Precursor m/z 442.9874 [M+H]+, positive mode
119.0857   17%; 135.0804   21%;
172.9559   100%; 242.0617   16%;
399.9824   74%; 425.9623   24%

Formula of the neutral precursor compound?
C17H12Cl2N2O6S
Fragmentation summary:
425.9623 C17H10Cl2NO6S+, 399.9824 C16H12Cl2NO5S+, 172.9559 C7H3Cl2O+
Neutral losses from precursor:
H3N (ammonia) to 425.9623, CHNO (isocyanic acid) to 399.9824
Q: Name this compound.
Lirimilast
What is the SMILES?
CS(=O)(=O)Oc1ccc2c(NC(N)=O)c(C(=O)c3ccc(Cl)cc3Cl)oc2c1
Instrument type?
Orbitrap ID-X
Which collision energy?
NCE 15
